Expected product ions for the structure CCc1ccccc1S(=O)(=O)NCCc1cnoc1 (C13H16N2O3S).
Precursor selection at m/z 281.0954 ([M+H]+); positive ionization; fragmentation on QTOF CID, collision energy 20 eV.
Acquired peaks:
+++ (> 30 %): m/z 105.0703 [C8H9+] 112.0635 [C5H8N2O+]
++ (5–30 %): m/z 281.0972 [C13H17N2O3S+] 169.0328 [C8H9O2S+] 95.0609 [C5H7N2+] 111.0562 [C5H7N2O+] 83.0605 [C4H7N2+]
+ (≤ 5 %): m/z 79.0547 [C6H7+]
